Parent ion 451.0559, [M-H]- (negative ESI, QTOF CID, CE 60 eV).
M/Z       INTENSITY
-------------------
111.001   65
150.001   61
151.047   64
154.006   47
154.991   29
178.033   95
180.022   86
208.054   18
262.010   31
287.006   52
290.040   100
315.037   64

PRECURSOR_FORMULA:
C20H20ClN2O4S2-
Note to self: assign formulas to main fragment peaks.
290.040 C15H13ClNOS-; 178.033 C9H8NOS-; 111.001 C6H4Cl-
What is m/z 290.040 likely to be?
C15H13ClNOS-
What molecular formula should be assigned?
C20H21ClN2O4S2
Rings/DBs:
11
Functional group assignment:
amide; benzene ring; thiophene; aryl chloride
Compound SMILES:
O=C(Nc1sc2c(c1C(=O)NC1CCS(=O)(=O)C1)CCCC2)c1ccc(Cl)cc1
Name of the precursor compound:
2-(4-chlorobenzamido)-N-(1,1-dioxo-1lambda6-thiolan-3-yl)-4,5,6,7-tetrahydro-1-benzothiophene-3-carboxamide
